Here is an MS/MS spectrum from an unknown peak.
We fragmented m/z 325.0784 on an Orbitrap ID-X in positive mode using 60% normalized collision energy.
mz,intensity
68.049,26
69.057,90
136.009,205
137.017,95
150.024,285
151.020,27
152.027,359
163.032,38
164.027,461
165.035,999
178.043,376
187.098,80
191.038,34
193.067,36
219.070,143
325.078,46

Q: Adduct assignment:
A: [M+H]+
Q: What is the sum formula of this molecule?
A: C13H16N4O2S2
Q: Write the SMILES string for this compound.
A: c1cncc2nc(N3CCN(S(=O)(=O)C4CC4)CC3)sc12
Q: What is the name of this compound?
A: 1-(cyclopropanesulfonyl)-4-{[1,3]thiazolo[4,5-c]pyridin-2-yl}piperazine
